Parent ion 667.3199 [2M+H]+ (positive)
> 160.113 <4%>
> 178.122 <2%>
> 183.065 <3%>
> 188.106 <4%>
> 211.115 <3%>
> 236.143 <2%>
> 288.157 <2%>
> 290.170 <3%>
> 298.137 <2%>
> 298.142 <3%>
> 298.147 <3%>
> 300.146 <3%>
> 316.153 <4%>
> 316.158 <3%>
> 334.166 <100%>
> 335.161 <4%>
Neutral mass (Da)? 333.1576
What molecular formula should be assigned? C18H23NO5
Main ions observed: 334.166 C18H24NO5+; 316.153 C18H22NO4+; 298.142 C18H20NO3+; 188.106 C12H14NO+; 160.113 C11H14N+
Substructure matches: amide; alcohol; benzene ring; morpholine
SMILES: Cc1ccccc1C1CN(C(=O)C2=CC(O)C(O)C(O)C2)CCO1
Instrument: Bruker timsTOF Pro 2
CE: 40 eV
CCS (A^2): 260.4
